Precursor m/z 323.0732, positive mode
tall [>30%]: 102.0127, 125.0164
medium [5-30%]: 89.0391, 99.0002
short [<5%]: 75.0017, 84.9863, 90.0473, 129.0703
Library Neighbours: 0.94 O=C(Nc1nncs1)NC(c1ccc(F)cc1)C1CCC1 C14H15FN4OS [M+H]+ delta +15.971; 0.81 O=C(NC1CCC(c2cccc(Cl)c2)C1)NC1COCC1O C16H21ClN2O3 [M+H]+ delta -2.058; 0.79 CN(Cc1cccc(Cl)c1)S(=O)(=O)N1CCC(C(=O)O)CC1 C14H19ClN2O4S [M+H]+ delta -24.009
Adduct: [M+H]+
Formula: C14H15ClN4OS
Smiles: O=C(Nc1nncs1)NC(c1ccc(Cl)cc1)C1CCC1
Instrument: Bruker timsTOF Pro 2
Collision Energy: 60 eV
Ccs: 179.0
